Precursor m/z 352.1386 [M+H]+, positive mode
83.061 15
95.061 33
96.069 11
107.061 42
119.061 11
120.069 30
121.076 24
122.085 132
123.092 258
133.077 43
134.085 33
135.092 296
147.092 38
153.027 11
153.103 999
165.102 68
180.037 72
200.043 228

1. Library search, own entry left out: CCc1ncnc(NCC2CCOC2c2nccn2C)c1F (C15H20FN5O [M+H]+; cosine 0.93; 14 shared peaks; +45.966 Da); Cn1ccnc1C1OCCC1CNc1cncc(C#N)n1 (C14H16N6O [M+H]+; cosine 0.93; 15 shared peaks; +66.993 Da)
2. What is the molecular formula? C16H16F3N5O
3. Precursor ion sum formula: C16H17F3N5O+
4. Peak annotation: 200.043 C8H5F3N3+; 180.037 C8H4F2N3+; 165.102 C9H13N2O+; 153.103 C8H13N2O+; 95.061 C5H7N2+
5. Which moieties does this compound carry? nitrile, pyridine, imidazole, trifluoromethyl
6. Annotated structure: c1(C#N)ccc(C(F)(F)F)nc1NCC1CCOC1c1nccn1C
7. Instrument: Bruker timsTOF Pro 2
8. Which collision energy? 40 eV
9. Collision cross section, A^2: 172.8
